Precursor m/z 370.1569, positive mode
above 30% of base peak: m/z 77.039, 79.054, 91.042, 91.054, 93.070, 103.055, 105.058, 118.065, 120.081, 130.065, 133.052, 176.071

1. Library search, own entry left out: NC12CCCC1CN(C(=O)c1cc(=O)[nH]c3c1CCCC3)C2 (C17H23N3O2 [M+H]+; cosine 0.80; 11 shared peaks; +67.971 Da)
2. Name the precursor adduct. [M+H-CH3OH]+
3. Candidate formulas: C21H24FN3O4 (+1.9 ppm), C13H26ClF6N5 (-5.6 ppm), C10H25F5N7O2P (+7.7 ppm); 104 CHNOPSFCl formulas within 10 ppm
4. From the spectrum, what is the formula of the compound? C21H24FN3O4
5. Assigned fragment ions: 176.071 C10H10NO2+; 120.081 C8H10N+; 103.055 C8H7+; 91.042 C6H5N+; 77.039 C6H5+
6. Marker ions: 77.039 = phenyl
7. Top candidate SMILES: CCCc1c(C(=O)Nc2ccc(F)c(N3CCCC3=O)c2)[nH]c(C)c1C(=O)OC
8. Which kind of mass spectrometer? Bruker timsTOF Pro 2
9. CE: 60 eV
10. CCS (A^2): 193.4
